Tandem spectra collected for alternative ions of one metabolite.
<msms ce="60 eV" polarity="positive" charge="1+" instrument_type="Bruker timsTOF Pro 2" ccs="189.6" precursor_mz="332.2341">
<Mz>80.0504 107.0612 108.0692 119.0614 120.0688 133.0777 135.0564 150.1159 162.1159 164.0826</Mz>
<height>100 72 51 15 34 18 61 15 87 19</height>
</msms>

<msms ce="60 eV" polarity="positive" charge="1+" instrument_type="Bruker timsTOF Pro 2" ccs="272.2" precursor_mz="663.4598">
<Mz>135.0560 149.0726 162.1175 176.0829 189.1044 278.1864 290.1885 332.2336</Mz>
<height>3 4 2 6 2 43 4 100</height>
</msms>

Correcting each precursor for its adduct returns 331.2268 from 332.2341 as [M+H]+; 331.2263 from 663.4598 as [2M+H]+.
Formula: C19H29N3O2
Fragments: from the [M+H]+ precursor, 162.1159 C10H14N2+, 135.0564 C7H7N2O+, 108.0692 C6H8N2+, 107.0612 C6H7N2+, 80.0504 C5H6N+
Smiles: CN(CC1CC1)c1cc(C(=O)N2CC(C)(C)C(O)C2(C)C)ccn1
